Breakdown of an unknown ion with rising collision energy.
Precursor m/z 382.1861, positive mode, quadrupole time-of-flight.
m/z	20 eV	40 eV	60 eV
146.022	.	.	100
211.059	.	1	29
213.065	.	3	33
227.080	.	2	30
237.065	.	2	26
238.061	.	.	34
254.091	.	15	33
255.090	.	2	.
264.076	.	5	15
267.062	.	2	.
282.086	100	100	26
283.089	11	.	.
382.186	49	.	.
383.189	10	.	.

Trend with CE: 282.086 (C13H11F3N3O+) dominant early, 146.022 (C6H3F3N+) dominant late.
{"adduct": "[M+H]+", "formula": "C18H22F3N5O", "smiles": "CC(C)c1c(C(=O)N2CCC(CN)C2)cnn1-c1ccc(C(F)(F)F)cn1"}
